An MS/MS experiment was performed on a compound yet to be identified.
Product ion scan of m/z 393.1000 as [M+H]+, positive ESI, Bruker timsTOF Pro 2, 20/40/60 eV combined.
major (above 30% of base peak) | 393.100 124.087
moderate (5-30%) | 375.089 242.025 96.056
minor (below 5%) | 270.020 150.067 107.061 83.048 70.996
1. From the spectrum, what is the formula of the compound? C18H15F3N4OS
2. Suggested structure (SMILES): O=C(Cc1csc(-c2ccc(C(F)(F)F)cc2)n1)Nc1cc2n(n1)CCC2
